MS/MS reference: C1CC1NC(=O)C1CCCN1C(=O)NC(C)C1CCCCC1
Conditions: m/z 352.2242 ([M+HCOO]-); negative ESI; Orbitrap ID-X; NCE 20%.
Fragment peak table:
```
* 44.9977 / 100
* 61.9879 / 4
* 153.1027 / 54 <C8H13N2O->
* 306.2182 / 24 <C17H28N3O2->
```
